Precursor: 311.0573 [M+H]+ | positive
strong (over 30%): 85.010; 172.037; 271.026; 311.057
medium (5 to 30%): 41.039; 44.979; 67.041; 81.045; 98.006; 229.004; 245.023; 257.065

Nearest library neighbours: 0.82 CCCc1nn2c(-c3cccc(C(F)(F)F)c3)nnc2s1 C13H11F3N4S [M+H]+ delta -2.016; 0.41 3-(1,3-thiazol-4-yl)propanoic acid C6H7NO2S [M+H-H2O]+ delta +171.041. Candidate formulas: C13H9F3N4S (+0.1 ppm), C14H14O6S (-3.5 ppm), C10H7F5N4O2 (+3.6 ppm), C9H18Cl2F2N2OS (+4.9 ppm); 41 CHNOPSFCl formulas within 5 ppm. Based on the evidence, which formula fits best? C13H9F3N4S. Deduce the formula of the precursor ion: C13H10F3N4S+. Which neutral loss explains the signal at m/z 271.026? C3H4. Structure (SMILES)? FC(F)(F)c1cccc(-c2nnc3sc(C4CC4)nn23)c1. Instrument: Orbitrap ID-X. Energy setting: 45% (normalized).
